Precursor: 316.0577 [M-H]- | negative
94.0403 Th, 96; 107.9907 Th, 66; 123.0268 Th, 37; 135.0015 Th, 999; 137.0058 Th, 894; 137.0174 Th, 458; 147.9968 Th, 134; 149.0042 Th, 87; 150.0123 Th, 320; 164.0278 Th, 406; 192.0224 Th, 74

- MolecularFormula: C15H15N3OS2
- What's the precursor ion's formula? C15H14N3OS2-
- Neutral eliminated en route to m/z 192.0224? C7H8S
- Canonical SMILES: CSc1ccc(C(O)CNc2ncnc3ccsc23)cc1
- Which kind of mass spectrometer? Orbitrap ID-X
- Energy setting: NCE 60
